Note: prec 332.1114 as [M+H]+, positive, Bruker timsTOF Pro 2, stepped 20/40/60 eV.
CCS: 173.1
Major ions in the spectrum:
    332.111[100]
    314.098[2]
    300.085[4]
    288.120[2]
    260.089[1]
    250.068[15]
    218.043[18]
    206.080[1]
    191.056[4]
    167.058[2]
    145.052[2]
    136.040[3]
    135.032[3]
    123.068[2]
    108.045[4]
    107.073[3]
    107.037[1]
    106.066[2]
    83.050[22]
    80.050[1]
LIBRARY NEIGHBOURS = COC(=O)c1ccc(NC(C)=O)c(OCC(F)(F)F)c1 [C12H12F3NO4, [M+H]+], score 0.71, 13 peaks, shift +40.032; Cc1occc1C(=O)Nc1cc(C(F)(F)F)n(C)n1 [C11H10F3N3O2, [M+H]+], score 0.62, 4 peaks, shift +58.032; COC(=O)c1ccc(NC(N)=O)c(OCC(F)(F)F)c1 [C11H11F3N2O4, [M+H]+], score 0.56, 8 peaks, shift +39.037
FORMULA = C15H16F3NO4
FRAGMENTS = 250.068 C10H11F3NO3+, 218.043 C9H7F3NO2+, 83.050 C5H7O+
RDBE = 7
NAME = methyl 4-cyclobutaneamido-3-(2,2,2-trifluoroethoxy)benzoate
SMILES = c1cc(NC(=O)C2CCC2)c(OCC(F)(F)F)cc1C(=O)OC
